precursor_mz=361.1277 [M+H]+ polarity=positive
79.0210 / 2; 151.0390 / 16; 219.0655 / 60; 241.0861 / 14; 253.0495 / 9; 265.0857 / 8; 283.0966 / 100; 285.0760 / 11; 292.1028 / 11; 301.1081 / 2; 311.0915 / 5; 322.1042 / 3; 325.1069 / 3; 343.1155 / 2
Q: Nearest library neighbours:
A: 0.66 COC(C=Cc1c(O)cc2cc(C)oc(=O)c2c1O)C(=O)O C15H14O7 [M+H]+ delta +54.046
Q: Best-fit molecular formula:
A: C19H20O7
Q: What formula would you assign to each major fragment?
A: 311.0915 C18H15O5+; 285.0760 C16H13O5+; 283.0966 C17H15O4+; 265.0857 C17H13O3+; 253.0495 C15H9O4+; 241.0861 C15H13O3+; 219.0655 C12H11O4+; 151.0390 C8H7O3+
Q: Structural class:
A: Organoheterocyclic compounds / Benzofurans
Q: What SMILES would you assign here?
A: COC(=O)C1C(CC(C)=O)C=CC(O)C12Oc1cc(C)cc(O)c1C2=O
Q: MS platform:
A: Orbitrap ID-X
Q: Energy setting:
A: NCE 20
